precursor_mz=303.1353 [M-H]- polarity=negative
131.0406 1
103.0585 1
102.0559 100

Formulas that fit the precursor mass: C16H20N2O4 (+0.9 ppm), C9H17FN8O3 (+6.0 ppm), C10H22F2N2O6 (-6.6 ppm), C14H17FN6O (-7.3 ppm); 29 CHNOPSFCl formulas within 10 ppm
So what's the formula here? C16H20N2O4
Product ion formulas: 102.0559 C4H8NO2-
Fragment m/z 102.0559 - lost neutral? C12H11NO2
Canonical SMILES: CCC(NC(=O)Cc1ccc(N2CCCC2=O)cc1)C(=O)O
Instrument: Bruker timsTOF Pro 2
CE: 60 eV
Collision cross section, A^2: 184.7
